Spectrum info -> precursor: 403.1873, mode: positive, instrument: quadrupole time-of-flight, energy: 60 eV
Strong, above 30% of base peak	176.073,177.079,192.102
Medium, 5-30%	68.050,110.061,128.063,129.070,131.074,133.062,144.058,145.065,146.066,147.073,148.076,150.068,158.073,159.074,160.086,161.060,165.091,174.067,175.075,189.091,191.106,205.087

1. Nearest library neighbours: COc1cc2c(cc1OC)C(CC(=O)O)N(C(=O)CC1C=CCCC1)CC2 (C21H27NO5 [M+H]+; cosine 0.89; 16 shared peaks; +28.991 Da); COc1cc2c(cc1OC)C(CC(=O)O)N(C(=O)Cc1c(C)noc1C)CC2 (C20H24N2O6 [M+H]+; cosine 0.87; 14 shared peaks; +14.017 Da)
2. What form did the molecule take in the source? [M+H]+
3. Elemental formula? C21H26N2O6
4. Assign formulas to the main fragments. 192.102 C11H14NO2+, 177.079 C10H11NO2+, 174.067 C11H10O2+, 148.076 C9H10NO+, 131.074 C9H9N+
5. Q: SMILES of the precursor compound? c1(C)onc(C)c1CCC(=O)N1CCc2cc(OC)c(OC)cc2C1CC(=O)O
